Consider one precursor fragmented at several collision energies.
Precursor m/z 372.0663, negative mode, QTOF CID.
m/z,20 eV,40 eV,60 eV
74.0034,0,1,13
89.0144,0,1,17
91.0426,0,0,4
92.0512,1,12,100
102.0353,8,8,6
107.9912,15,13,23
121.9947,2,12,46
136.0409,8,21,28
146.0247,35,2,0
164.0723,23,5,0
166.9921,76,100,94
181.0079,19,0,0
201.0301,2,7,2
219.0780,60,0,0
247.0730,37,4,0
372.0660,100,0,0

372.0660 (C17H14N3O5S-) dominates at low energy and 92.0512 (C6H6N-) at high energy.
Q: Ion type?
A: [M-H]-
Q: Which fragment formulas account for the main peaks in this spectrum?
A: 181.0079 C7H5N2O2S-, 166.9921 C6H3N2O2S-, 164.0723 C9H10NO2-, 146.0247 C8H4NO2-, 136.0409 C7H6NO2-, 121.9947 C5H2N2S-, 92.0512 C6H6N-
Q: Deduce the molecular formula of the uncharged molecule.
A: C17H15N3O5S
Q: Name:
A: ethyl 2-{2-[5-oxo-3-(thiophen-2-yl)-4,5-dihydro-1,2,4-oxadiazol-4-yl]acetamido}benzoate
Q: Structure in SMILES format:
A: CCOC(=O)c1ccccc1NC(=O)Cn1c(-c2cccs2)noc1=O
